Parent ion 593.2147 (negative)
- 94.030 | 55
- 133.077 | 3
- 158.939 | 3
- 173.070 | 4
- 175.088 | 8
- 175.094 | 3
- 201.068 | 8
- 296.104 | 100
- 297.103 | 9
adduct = [2M-H]-
formula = C16H15N3O3
fragments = 296.104 C16H14N3O3-; 201.068 C11H9N2O2-; 94.030 C5H4NO-
smiles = O=C(Nc1cccc(N2CCCC2=O)c1)c1ccc(O)nc1
name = 6-hydroxy-N-[3-(2-oxopyrrolidin-1-yl)phenyl]pyridine-3-carboxamide
instrument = Bruker timsTOF Pro 2
collision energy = 60 eV
ccs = 242.7
